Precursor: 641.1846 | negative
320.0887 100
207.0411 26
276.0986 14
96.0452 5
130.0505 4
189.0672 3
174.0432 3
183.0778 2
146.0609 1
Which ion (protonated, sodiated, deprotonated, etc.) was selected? [2M-H]-. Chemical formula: C14H15N3O6. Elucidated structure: O=C(O)C1COCCN1C(=O)CCc1nc(-c2ccco2)no1. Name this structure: 4-{3-[3-(furan-2-yl)-1,2,4-oxadiazol-5-yl]propanoyl}morpholine-3-carboxylic acid. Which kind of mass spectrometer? Bruker timsTOF Pro 2. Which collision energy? stepped 20/40/60 eV. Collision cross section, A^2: 239.0.
